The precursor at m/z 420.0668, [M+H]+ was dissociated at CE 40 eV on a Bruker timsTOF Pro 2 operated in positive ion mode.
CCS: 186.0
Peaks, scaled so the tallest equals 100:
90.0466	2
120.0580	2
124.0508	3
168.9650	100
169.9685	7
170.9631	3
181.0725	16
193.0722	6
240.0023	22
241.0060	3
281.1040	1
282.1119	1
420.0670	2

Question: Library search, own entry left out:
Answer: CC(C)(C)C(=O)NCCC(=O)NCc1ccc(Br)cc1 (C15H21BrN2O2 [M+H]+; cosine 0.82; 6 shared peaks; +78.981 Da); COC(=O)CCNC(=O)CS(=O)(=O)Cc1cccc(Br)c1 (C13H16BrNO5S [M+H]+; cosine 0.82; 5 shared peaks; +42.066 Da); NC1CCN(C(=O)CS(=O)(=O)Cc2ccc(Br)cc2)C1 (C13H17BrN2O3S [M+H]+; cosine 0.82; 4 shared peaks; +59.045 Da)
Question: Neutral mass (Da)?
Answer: 419.0593
Question: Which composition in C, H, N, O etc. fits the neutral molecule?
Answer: C17H18BrN5O3
Question: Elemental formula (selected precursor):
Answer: C17H19BrN5O3+
Question: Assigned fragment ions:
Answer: 240.0023 C10H11BrNO+, 181.0725 C7H9N4O2+, 168.9650 C7H6Br+
Question: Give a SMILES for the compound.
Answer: c1cc(Br)ccc1CN(C)C(=O)Cn1cnc2c1c(=O)n(C)c(=O)n2C
